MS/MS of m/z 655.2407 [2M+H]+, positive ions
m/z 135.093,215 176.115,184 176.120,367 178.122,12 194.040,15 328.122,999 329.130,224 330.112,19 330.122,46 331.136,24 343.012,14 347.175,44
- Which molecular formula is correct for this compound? C16H17N5OS
- Main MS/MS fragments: 328.122 C16H18N5OS+, 135.093 C8H11N2+
- Top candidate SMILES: c1cc(-c2noc(CN3CCc4c(ncn4C4CC4)C3)n2)cs1
- Instrument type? Bruker timsTOF Pro 2
- Energy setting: 20/40/60 eV combined
- Collision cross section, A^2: 239.6
